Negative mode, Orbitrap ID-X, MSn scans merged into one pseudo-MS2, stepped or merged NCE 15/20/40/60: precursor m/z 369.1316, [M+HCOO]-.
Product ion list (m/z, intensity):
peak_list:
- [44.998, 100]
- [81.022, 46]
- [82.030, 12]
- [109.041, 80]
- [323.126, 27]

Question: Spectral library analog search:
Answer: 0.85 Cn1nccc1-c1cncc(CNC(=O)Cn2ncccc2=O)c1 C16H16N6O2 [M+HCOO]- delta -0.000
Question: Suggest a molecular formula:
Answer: C16H16N6O2
Question: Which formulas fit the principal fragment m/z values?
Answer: 323.126 C16H15N6O2-, 109.041 C5H5N2O-
Question: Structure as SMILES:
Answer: n1ccc(CNC(=O)Cn2ncccc2=O)cc1-c1cnn(C)c1
